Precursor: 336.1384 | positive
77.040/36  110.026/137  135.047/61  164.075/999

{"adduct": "[M+H]+", "candidate_formulas": "C11H24F3N3OS2 (-0.5 ppm), C16H19ClFN5 (-0.5 ppm), C16H21N3O3S (+2.3 ppm), C14H26NO4PS (-2.7 ppm), C21H21NOS (-9.7 ppm); 60 CHNOPSFCl formulas within 10 ppm", "formula": "C16H21N3O3S", "fragments": "164.075 C6H14NO2S+, 135.047 C5H11O2S+, 77.040 C6H5+", "smiles": "CC1CCS(=O)(=O)CCN1C(=O)NCCc1cccc(C#N)c1", "instrument": "Bruker timsTOF Pro 2", "collision_energy": "20/40/60 eV combined", "ccs": "249.1"}
